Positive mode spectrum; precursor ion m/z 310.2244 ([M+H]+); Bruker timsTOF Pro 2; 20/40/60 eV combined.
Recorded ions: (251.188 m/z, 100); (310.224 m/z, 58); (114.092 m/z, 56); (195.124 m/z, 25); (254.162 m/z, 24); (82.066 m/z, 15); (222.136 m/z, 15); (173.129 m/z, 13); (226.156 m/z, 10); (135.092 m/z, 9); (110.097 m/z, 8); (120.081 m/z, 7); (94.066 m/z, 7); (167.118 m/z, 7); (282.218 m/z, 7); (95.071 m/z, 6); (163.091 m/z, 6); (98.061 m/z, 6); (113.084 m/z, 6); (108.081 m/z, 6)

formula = C15H27N5O2
groups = amide; methoxy; tertiary amine; pyrrolidine
smiles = CNC(=O)C1(COC)CCCN1Cc1cn(C(C)(C)C)nn1
name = 1-[(1-tert-butyl-1H-1,2,3-triazol-4-yl)methyl]-2-(methoxymethyl)-N-methylpyrrolidine-2-carboxamide
